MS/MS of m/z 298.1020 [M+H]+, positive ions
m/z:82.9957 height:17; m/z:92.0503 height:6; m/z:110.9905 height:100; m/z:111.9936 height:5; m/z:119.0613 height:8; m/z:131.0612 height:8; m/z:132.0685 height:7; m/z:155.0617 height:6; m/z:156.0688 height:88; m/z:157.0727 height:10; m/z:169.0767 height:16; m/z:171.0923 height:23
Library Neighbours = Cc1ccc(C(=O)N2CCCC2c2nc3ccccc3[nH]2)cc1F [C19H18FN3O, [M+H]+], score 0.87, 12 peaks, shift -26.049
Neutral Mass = 297.0936
Formula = C16H15N3OS
Smiles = O=C(c1ccsc1)N1CCCC1c1nc2ccccc2[nH]1
Instrument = Bruker timsTOF Pro 2
Collision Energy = 60 eV
